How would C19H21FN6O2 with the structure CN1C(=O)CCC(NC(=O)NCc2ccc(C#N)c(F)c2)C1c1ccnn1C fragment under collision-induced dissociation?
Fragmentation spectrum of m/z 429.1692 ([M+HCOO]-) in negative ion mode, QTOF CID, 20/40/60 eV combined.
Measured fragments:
strong (>30%): 383.164 [C19H20FN6O2-] 192.058 [C9H7FN3O-]
medium (5-30%): 120.026 [C7H3FN-]
weak (<5%): 175.031 [C9H4FN2O-] 149.052 [C8H6FN2-]
Ion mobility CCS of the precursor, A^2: 201.5
